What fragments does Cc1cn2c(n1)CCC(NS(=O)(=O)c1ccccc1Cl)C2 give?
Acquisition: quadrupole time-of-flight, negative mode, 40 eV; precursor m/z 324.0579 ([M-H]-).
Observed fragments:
Intense: 189.9738 [C6H5ClNO2S-]	126.0114
Moderate: 148.0912	148.0866 [C8H10N3-]	141.0000 [C6H5O2S-]	90.0351 [C6H4N-]	77.9656 [NO2S-]
Faint: 324.0596 [C14H15ClN3O2S-]	195.0463	174.9625 [C6H4ClO2S-]	150.1039 [C8H12N3-]	64.9714 [HO2S-]
